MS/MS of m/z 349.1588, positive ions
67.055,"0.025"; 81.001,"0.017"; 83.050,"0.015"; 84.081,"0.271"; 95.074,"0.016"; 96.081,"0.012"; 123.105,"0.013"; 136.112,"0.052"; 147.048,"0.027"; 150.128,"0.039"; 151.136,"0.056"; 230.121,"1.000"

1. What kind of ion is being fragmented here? [M+H]+
2. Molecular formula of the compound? C18H24N2O3S
3. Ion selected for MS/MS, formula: C18H25N2O3S+
4. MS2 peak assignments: 230.121 C11H20NO2S+; 151.136 C10H17N+; 150.128 C10H16N+; 136.112 C9H14N+; 84.081 C5H10N+
5. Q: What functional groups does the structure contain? sulfone; tertiary amine; benzene ring; piperidine
6. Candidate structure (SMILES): CS(=O)(=O)CC1(CN2CCCCC2c2nc3ccccc3o2)CC1
7. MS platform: Bruker timsTOF Pro 2
8. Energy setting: 40 eV
9. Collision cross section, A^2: 178.8
